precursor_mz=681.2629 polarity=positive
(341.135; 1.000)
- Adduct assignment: [2M+H]+
- Neutral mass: 340.1284
- Which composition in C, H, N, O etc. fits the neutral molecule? C16H16N6O3
- Interpreted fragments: 341.135 C16H17N6O3+
- Which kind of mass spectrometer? Bruker timsTOF Pro 2
- Which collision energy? 20 eV
- Collision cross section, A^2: 247.2
